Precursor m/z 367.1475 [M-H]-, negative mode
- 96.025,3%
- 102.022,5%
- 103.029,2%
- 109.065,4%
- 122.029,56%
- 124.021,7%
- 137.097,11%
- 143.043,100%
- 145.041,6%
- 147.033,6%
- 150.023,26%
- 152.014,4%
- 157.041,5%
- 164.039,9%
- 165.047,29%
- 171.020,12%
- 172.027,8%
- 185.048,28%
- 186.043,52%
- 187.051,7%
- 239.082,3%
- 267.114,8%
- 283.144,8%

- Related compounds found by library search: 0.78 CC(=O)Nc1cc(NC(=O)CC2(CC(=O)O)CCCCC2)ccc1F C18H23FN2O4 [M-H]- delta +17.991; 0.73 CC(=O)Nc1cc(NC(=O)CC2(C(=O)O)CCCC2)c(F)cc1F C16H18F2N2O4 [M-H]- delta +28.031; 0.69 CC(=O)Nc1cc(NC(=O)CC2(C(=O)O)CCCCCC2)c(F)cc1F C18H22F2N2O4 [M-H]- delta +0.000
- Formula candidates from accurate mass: C18H22F2N2O4 (0.0 ppm), C13H28N4O4S2 (-1.1 ppm), C19H21ClN6 (+8.6 ppm); 81 CHNOPSFCl formulas within 10 ppm
- Empirical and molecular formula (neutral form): C18H22F2N2O4
- Looking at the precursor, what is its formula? C18H21F2N2O4-
- Write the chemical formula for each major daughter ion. 186.043 C10H6N2O2-; 171.020 C9H3N2O2-; 165.047 C8H6FN2O-; 164.039 C8H5FN2O-; 150.023 C7H3FN2O-; 143.043 C6H5F2N2-; 137.097 C9H13O-; 122.029 C6H3FN2-
- Predicted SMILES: c1c(NC(C)=O)c(F)cc(F)c1NC(=O)CC1(CC(=O)O)CCCCC1
- Instrument: Bruker timsTOF Pro 2
- Which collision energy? 60 eV
- Collision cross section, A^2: 187.0
